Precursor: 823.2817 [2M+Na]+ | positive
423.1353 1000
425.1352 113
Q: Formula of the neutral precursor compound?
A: C21H24N2O4S
Q: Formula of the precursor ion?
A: C42H48N4NaO8S2+
Q: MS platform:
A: Bruker timsTOF Pro 2
Q: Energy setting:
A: stepped 20/40/60 eV
Q: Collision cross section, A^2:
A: 272.7
